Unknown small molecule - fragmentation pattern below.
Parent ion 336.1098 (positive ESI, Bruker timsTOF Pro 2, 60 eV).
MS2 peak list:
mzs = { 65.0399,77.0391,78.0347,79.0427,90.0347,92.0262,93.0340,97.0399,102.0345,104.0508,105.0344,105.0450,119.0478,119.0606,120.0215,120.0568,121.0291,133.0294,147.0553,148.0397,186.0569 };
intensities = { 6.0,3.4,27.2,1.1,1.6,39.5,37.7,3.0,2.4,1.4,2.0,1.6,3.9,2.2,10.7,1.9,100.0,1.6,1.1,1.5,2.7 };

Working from [M+H]+: M = 336.1098 - 1.0073 = 335.1025 Da.
71 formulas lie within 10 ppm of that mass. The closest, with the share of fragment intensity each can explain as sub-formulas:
C14H14FN5O4 -1.4 ppm, 100%
C17H13N5O3 +2.0 ppm, 100%
C15H18N3O4P -2.9 ppm, 100%
Tie-break: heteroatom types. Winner C17H13N5O3 (+2.0 ppm, RDBE 14); runner-up C14H14FN5O4 needs more element kinds.
Peak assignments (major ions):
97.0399 C4H5N2O+, loss of C13H9N3O2
93.0340 C6H5O+, loss of C11H9N5O2
78.0347 C5H4N+, loss of C12H10N4O3
77.0391 C6H5+, loss of C11H9N5O3; phenyl
65.0399 C5H5+, loss of C12H9N5O3
Substructures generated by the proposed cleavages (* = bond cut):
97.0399 *Cc1noc(C)n1
93.0340 *Oc1ccccc1*
78.0347 *c1ccccn1
77.0391 *c1ccccc1*
The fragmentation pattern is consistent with Cc1nc(COc2ccccc2-c2nc(-c3ccccn3)no2)no1, formula C17H13N5O3.
